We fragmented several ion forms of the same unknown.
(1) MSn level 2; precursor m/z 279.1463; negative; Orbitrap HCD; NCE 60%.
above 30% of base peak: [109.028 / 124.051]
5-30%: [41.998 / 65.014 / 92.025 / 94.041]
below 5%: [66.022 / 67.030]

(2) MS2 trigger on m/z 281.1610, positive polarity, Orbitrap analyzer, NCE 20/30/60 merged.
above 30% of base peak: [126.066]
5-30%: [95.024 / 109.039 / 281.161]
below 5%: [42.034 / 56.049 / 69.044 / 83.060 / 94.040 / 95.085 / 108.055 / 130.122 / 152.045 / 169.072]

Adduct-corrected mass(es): 280.1536 from 279.1463 as [M-H]-; 280.1537 from 281.1610 as [M+H]+.
{"formula": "C13H20N4O3", "fragments": "from the [M-H]- precursor, 124.051 C5H6N3O-; 109.028 C4H3N3O-; 92.025 C4H2N3-; 65.014 C3HN2-; 41.998 CNO-", "smiles": "COc1nccc(NC(=O)NC2CCOC(C)(C)C2)n1"}
